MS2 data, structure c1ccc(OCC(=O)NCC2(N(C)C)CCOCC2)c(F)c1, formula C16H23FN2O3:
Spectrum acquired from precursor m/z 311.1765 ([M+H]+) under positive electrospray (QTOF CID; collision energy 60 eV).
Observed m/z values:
mass_to_charge 67.055; RelativeIntensity 8; label C5H7+ / mass_to_charge 69.070; RelativeIntensity 10; label C5H9+ / mass_to_charge 74.015; RelativeIntensity 12; label C6H2+ / mass_to_charge 75.023; RelativeIntensity 19; label C6H3+ / mass_to_charge 77.039; RelativeIntensity 76; label C6H5+ / mass_to_charge 79.055; RelativeIntensity 26; label C6H7+ / mass_to_charge 80.050; RelativeIntensity 9; label C5H6N+ / mass_to_charge 82.066; RelativeIntensity 15; label C5H8N+ / mass_to_charge 84.081; RelativeIntensity 8; label C5H10N+ / mass_to_charge 94.066; RelativeIntensity 11; label C6H8N+ / mass_to_charge 95.030; RelativeIntensity 100; label C6H4F+ / mass_to_charge 96.044; RelativeIntensity 6; label C5H6NO+ / mass_to_charge 96.081; RelativeIntensity 9; label C6H10N+ / mass_to_charge 97.045; RelativeIntensity 100; label C6H6F+ / mass_to_charge 97.065; RelativeIntensity 29; label C6H9O+ / mass_to_charge 125.040; RelativeIntensity 41; label C7H6FO+
Collision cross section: 171.4
